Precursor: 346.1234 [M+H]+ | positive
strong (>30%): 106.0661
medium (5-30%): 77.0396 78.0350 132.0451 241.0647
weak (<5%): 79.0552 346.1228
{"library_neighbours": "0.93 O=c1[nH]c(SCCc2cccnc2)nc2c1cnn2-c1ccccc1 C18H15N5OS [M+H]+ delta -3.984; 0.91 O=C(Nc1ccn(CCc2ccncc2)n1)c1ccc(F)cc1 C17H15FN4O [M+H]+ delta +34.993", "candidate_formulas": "C17H17ClFN5 (+1.4 ppm), C13H22ClF2NO5 (+1.9 ppm), C17H19N3O3S (+4.1 ppm), C13H25ClFNO4S (-4.5 ppm); 70 CHNOPSFCl formulas within 10 ppm", "formula": "C17H19N3O3S", "smiles": "S(=O)(=O)(Cc1noc2ccccc12)N(CC)C(C)c1cccnc1", "instrument": "Bruker timsTOF Pro 2", "collision_energy": "20/40/60 eV combined", "ccs": "171.5"}
